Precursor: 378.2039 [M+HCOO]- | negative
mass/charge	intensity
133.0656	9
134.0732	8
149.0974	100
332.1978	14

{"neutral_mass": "333.2052", "formula": "C18H27N3O3", "precursor_ion": "C19H28N3O5-", "fragments": "332.1978 C18H26N3O3-, 149.0974 C10H13O-, 133.0656 C9H9O-", "smiles": "CC1C(=O)NCCN1C(=O)NCCOc1cccc(C(C)(C)C)c1", "instrument": "Bruker timsTOF Pro 2", "collision_energy": "20/40/60 eV combined", "ccs": "208.3"}
